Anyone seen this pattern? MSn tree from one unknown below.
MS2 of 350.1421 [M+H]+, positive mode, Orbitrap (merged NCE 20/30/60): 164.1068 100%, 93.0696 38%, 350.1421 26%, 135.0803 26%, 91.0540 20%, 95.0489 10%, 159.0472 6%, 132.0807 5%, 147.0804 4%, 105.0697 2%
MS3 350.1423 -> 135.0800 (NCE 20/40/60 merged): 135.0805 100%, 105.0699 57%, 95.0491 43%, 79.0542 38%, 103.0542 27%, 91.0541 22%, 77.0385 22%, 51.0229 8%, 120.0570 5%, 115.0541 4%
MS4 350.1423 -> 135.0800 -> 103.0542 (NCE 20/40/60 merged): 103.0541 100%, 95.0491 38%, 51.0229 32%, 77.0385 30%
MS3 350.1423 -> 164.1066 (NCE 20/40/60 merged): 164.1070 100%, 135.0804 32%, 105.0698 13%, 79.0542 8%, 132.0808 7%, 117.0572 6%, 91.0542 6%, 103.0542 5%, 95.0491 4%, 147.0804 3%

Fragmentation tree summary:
C18H24NO4S+ -(C9H13NO3S)-> C9H11O+ -(CH4O)-> C8H7+
C18H24NO4S+ -(C8H10O3S)-> C10H14NO+
1. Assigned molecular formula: C18H23NO4S
2. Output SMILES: COc1cccc2c1CCN(C(=O)C1CC13CCS(=O)(=O)CC3)C2
